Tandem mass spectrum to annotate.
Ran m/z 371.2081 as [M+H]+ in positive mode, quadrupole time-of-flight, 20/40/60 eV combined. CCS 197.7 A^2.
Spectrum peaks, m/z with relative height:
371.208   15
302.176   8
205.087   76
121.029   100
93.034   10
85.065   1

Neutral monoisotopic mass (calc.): 370.2005
Precursor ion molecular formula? C20H27N4O3+
Main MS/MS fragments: 205.087 C12H13O3+, 121.029 C7H5O2+, 93.034 C6H5O+
Which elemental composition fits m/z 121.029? C7H5O2+
Neutral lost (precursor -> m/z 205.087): C8H14N4
Candidate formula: C20H26N4O3
Compute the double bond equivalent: 10
What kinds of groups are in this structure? amide, benzene ring, piperidine
Structure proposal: O=C(c1ccc(OC2CCOCC2)cc1)N1CCCC(Cn2ccnn2)C1
